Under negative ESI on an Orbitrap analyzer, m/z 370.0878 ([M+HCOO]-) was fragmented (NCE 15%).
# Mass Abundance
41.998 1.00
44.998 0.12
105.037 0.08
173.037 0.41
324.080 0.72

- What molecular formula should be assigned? C14H16FN3O3S
- Which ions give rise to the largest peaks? 41.998 CNO-
- Give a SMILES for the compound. CCOCCSc1nnc(CNC(=O)c2ccc(F)cc2)o1
